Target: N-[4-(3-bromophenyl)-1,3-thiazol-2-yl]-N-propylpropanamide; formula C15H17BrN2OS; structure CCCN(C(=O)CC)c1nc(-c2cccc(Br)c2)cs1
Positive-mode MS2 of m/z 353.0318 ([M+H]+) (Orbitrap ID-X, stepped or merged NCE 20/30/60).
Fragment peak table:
ABUNDANT: 176.041, 297.006 [C12H14BrN2S+], 353.032 [C15H18BrN2OS+]
LESS ABUNDANT: 56.049 [C3H6N+], 98.096 [C6H12N+], 134.019, 254.959 [C9H8BrN2S+]
LOW ABUNDANCE: 57.033 [C3H5O+], 149.030, 189.048, 253.951 [C9H7BrN2S+]
